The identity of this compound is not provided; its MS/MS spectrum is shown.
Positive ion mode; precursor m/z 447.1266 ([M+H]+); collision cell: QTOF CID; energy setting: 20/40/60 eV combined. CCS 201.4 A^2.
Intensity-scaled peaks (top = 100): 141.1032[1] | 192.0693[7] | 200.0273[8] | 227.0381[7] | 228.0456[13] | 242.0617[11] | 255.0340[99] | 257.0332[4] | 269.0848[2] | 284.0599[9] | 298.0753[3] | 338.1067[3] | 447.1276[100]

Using [M+H]+, the arithmetic 447.1266 - 1.0073 gives 446.1193 Da for M.
Formula: C21H23ClN4O3S, +3.1 ppm, RDBE 12 (one of 314 candidates at 10 ppm).
Proposed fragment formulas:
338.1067 C19H17ClN3O+, loss of C2H7NO2S
284.0599 C15H11ClN3O+, loss of C6H13NO2S
255.0340 C12H7N4OS+, loss of C9H17ClO2
Our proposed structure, CS(=O)(=O)NCC1CCCN(C(=O)c2ccc3ncn(-c4ccc(Cl)cc4)c3c2)C1, matches the formula C21H23ClN4O3S.
